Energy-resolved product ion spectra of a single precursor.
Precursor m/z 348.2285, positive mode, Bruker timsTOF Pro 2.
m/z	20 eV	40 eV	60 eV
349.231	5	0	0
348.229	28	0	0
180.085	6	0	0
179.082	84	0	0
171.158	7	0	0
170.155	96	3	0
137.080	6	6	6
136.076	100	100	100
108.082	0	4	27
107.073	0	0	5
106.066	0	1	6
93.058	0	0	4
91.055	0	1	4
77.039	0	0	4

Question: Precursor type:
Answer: [M+H]+
Question: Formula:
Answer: C19H29N3O3
Question: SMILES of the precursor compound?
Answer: CCOC1CC(N(C)C(=O)NCc2ccc(C)n(C)c2=O)C12CCC2
